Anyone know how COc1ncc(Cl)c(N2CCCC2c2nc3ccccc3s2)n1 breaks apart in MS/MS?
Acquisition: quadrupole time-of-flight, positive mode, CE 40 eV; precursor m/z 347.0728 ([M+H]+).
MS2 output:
[143.001 -- 39 [C5H4ClN2O+], 148.022 -- 27 [C8H6NS+], 155.073 -- 30, 160.027 -- 74 [C5H7ClN3O+], 172.028 -- 77 [C6H7ClN3O+], 173.030 -- 355 [C10H7NS+], 186.038 -- 99 [C11H8NS+], 187.045 -- 57 [C11H9NS+], 188.053 -- 1000 [C11H10NS+], 198.043 -- 37 [C8H9ClN3O+], 202.069 -- 177, 212.059 -- 70 [C9H11ClN3O+], 296.073 -- 26 [C15H12N4OS+], 347.073 -- 24 [C16H16ClN4OS+]]
